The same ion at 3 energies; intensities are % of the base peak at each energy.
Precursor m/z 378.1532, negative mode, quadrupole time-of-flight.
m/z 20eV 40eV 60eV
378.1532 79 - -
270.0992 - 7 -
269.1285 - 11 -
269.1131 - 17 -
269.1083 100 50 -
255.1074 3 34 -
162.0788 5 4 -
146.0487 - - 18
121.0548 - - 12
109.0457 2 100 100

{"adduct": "[M-H]-", "formula": "C21H19F2N5", "smiles": "Cc1nc(NC(Cc2cccc(F)c2)c2cccc(F)c2)c2cnn(C)c2n1", "name": "N-[1,2-bis(3-fluorophenyl)ethyl]-1,6-dimethyl-1H-pyrazolo[3,4-d]pyrimidin-4-amine"}
